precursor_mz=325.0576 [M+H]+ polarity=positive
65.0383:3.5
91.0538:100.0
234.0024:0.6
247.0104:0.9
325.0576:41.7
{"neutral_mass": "324.0503", "candidate_formulas": "C16H12N4S2 (0.0 ppm), C7H16Cl2F2N6S (+0.3 ppm), C8H5F5N8O (-1.0 ppm); 45 CHNOPSFCl formulas within 5 ppm", "formula": "C16H12N4S2", "groups": "benzene ring, thiazole", "smiles": "c1ccc(CNc2nc(-c3ccc4nsnc4c3)cs2)cc1", "instrument": "Orbitrap ID-X", "collision_energy": "stepped or merged NCE 20/45/60"}
